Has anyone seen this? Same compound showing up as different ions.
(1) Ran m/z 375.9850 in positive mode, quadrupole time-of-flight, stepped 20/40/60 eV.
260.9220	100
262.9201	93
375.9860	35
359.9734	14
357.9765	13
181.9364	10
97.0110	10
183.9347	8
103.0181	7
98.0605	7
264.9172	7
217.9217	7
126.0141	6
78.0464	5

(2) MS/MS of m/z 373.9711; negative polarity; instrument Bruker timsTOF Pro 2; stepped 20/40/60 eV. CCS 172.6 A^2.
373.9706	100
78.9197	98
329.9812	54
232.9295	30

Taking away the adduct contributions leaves 374.9777 from 375.9850 as [M+H]+, 374.9784 from 373.9711 as [M-H]-.
Question: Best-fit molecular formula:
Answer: C13H14BrNO5S
Question: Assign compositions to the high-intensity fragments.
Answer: from the [M+H]+ precursor, 357.9765 C13H13BrNO4S+, 260.9220 C8H6BrO3S+, 181.9364 C7H3BrO+, 126.0141 C6H6OS+, 98.0605 C5H8NO+
Question: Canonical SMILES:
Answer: CS(=O)(=O)c1cc(C(=O)N2CCC(C(=O)O)C2)ccc1Br
